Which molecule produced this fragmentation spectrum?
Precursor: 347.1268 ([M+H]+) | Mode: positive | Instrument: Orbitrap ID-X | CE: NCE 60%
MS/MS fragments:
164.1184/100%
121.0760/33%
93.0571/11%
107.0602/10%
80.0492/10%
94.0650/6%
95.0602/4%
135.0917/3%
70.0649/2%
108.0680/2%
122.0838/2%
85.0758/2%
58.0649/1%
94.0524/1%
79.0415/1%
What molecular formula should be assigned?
C17H19ClN4O2
Putative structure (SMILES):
O(C)c1cc(NC(=O)N2CCN(c3ccncc3)CC2)ccc1Cl
